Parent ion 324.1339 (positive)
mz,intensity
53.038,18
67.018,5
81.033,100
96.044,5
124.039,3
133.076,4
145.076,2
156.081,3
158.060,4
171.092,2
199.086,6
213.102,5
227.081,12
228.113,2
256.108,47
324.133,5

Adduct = [M+H]+
Formula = C18H17N3O3
Groups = lactam, benzene ring, furan
Smiles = c1(C)ccc(-c2noc(C3CC(=O)N(Cc4ccco4)C3)n2)cc1
Instrument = Orbitrap ID-X
Collision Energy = NCE 15/20/60 merged
